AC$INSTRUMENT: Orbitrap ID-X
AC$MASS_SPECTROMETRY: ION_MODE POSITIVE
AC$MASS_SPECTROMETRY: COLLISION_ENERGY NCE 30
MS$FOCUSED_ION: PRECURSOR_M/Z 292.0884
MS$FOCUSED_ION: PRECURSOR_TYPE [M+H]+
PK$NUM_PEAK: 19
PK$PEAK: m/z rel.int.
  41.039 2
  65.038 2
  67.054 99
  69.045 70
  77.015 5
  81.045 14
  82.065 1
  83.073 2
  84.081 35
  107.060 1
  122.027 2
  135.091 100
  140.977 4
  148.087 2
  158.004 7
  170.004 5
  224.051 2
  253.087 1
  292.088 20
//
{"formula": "C11H18ClN3O2S", "groups": "sulfonamide, pyrazole", "smiles": "O=S(=O)(CCCCl)NC1CC(Cn2cccn2)C1"}
